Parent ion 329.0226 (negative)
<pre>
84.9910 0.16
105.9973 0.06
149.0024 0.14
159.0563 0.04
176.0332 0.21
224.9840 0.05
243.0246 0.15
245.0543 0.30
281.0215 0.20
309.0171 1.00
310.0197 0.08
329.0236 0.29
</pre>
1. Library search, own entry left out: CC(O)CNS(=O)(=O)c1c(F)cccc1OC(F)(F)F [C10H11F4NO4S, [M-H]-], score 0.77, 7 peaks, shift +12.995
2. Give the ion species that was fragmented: [M-H]-
3. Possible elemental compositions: C10H10F4N2O4S (+0.4 ppm), C7H15Cl2F3N4OS (+0.9 ppm), C8H15F4O5PS (-4.6 ppm), C9H15ClF4O4S (-5.1 ppm), C11H16Cl2O7 (+7.8 ppm); 117 CHNOPSFCl formulas within 10 ppm
4. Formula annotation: C10H10F4N2O4S
5. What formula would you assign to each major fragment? 309.0171 C10H8F3N2O4S-; 281.0215 C9H8F3N2O3S-; 243.0246 C9H8FN2O3S-; 149.0024 C3H5N2O3S-; 84.9910 CF3O-
6. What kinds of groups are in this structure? amide; sulfonamide; benzene ring; trifluoromethyl; aryl fluoride
7. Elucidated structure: CC(NS(=O)(=O)c1c(F)cccc1OC(F)(F)F)C(N)=O
8. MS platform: Bruker timsTOF Pro 2
9. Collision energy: 20 eV
10. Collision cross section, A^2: 157.8
